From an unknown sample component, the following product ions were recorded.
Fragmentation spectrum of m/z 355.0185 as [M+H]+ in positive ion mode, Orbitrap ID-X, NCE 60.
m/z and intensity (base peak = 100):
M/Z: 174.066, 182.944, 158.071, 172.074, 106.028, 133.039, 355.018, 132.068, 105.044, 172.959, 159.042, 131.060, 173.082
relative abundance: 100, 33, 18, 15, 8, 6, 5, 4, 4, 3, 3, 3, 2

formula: C16H11BrN4O
smiles: Cn1cnc2ccc(-c3noc(-c4ccc(Br)cc4)n3)cc21
name: 6-[5-(4-BROMOPHENYL)-1,2,4-OXADIAZOL-3-YL]-1-METHYL-1H-1,3-BENZODIAZOLE
